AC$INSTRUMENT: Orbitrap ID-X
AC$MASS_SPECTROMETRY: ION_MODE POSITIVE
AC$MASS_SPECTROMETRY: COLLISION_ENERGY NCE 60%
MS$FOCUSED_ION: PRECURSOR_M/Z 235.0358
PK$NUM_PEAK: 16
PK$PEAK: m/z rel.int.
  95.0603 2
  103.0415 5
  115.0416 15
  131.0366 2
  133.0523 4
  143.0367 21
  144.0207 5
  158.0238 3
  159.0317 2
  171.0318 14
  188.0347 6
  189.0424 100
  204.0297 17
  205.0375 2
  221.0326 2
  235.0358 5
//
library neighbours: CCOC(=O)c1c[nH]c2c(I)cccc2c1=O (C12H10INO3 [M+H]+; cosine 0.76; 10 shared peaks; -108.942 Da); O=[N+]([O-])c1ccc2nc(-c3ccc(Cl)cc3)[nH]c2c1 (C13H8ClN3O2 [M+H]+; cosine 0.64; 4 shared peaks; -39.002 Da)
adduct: [M+H]+
neutral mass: 234.0277
candidate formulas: C5H9F3N2O3S (-0.3 ppm), C9H12FO2PS (+2.4 ppm), C13H5F3O (-3.1 ppm), C10H6N2O5 (+3.6 ppm), C8H11FN2OS2 (-5.0 ppm); 15 CHNOPSFCl formulas within 5 ppm
formula: C10H6N2O5
fragments: 189.0424 C10H7NO3+, 188.0347 C10H6NO3+, 171.0318 C10H5NO2+, 158.0238 C9H4NO2+, 143.0367 C9H5NO+, 115.0416 C8H5N+
smiles: O=C(O)c1c[nH]c2c([N+](=O)[O-])cccc2c1=O
